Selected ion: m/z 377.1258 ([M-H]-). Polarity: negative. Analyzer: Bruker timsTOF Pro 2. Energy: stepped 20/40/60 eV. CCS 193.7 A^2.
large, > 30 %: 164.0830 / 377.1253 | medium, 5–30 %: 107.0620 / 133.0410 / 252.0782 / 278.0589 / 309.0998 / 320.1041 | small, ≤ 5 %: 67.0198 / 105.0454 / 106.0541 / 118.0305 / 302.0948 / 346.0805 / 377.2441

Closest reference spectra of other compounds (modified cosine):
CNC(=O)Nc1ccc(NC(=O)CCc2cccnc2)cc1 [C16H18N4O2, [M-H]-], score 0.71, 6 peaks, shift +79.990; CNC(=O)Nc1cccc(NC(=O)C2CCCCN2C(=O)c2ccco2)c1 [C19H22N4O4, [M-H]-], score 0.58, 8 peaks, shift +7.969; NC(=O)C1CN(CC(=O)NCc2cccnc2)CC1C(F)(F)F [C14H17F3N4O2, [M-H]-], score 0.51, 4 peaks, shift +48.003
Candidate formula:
C20H18N4O4
Proposed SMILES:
CNC(=O)Nc1ccc(NC(=O)c2ccccc2NC(=O)c2ccco2)cc1
